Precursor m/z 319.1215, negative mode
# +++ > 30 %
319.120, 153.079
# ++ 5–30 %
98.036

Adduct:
[M-H]-
Possible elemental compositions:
C15H17FN4O3 (+1.0 ppm), C12H24ClF3N2S (-4.1 ppm), C18H24OS2 (+6.0 ppm), C15H20ClF3N2 (+6.5 ppm), C10H23F2N2O5P (-7.8 ppm); 50 CHNOPSFCl formulas within 10 ppm
What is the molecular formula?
C15H17FN4O3
Elemental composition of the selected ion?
C15H16FN4O3-
Annotated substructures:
amide, methoxy, benzene ring, aryl fluoride
What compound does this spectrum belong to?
2-(2-fluoro-4-methoxyphenyl)-N-[(2R,3S)-2-(1H-1,2,4-triazol-5-yl)oxolan-3-yl]acetamide
Candidate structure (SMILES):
COc1ccc(CC(=O)NC2CCOC2c2ncn[nH]2)c(F)c1
Which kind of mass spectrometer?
Bruker timsTOF Pro 2
Collision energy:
20/40/60 eV combined
Collision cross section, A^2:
178.4
